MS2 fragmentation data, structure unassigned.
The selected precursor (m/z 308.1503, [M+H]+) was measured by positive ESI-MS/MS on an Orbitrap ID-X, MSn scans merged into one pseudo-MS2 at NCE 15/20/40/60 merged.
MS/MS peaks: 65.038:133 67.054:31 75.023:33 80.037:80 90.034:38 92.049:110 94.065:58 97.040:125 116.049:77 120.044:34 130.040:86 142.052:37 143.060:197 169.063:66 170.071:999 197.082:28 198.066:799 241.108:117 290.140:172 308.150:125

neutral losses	H2O (water) to 290.140
formula	C17H17N5O
rdbe	12
smiles	O=C(NCCn1cccc1)c1cccc(Nc2ncccn2)c1
